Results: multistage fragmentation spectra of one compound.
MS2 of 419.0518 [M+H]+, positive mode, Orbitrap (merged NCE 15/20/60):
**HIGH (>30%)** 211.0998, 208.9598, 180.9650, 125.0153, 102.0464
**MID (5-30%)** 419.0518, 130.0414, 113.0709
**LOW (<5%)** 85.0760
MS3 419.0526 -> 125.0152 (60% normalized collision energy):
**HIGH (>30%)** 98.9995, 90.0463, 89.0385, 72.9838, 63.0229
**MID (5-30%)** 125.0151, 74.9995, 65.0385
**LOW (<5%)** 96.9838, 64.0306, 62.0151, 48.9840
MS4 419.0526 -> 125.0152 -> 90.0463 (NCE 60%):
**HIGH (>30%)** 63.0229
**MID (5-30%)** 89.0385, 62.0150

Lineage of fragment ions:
C20H21BrClN2O+ -(C13H15BrN2O)-> C7H6Cl+ -(Cl)-> C7H6+
1. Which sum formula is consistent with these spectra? C20H20BrClN2O
2. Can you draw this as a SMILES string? O=C(C=Cc1ccc(Br)cc1)N1CCN(Cc2ccc(Cl)cc2)CC1
